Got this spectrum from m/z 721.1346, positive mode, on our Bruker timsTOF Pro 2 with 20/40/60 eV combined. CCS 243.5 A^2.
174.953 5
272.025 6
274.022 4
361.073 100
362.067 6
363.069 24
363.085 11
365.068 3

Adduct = [2M+H]+
Formula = C15H18Cl2N2O4
Groups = carboxylic acid, amide, tertiary amine, benzene ring, morpholine, aryl chloride
Name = 2-({[4-(2,5-dichlorobenzoyl)morpholin-2-yl]methyl}(methyl)amino)acetic acid
Smiles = CN(CC(=O)O)CC1CN(C(=O)c2cc(Cl)ccc2Cl)CCO1
